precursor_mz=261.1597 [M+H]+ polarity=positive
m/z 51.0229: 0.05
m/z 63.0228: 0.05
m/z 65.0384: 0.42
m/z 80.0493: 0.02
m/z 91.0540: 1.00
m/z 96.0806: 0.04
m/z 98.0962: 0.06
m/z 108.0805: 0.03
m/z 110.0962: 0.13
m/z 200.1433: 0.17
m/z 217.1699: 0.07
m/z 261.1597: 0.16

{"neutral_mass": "260.1525", "formula": "C15H20N2O2", "fragments": "217.1699 C14H21N2+; 200.1433 C14H18N+; 110.0962 C7H12N+; 98.0962 C6H12N+; 91.0540 C7H7+; 65.0384 C5H5+; 63.0228 C5H3+; 51.0229 C4H3+", "neutral_losses": "CO2 (carbon dioxide) to 217.1699", "smiles": "CC1CN(C(=O)OCc2ccccc2)C12CCNC2", "instrument": "Orbitrap ID-X, MSn scans merged into one pseudo-MS2", "collision_energy": "stepped or merged NCE 20/30/40/60"}
